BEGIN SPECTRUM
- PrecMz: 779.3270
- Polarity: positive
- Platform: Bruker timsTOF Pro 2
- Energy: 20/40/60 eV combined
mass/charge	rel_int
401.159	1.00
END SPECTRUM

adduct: [2M+Na]+
formula: C21H22N4O3
fragments: 401.159 C21H22N4NaO3+
